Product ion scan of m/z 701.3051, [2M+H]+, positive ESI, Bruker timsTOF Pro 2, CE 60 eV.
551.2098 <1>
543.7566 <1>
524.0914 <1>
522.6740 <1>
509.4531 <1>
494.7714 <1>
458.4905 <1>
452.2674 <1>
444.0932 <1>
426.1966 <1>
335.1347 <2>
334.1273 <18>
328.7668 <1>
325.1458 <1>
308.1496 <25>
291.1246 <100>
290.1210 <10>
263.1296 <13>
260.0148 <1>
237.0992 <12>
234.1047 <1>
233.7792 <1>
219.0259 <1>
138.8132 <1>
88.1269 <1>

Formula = C18H18N6O2
Precursor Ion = C36H37N12O4+
Smiles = Cc1nc(-c2cccc(NC(=O)c3ccc(CNC(N)=O)cc3)c2)n[nH]1
Name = 4-[(carbamoylamino)methyl]-N-[3-(5-methyl-1H-1,2,4-triazol-3-yl)phenyl]benzamide
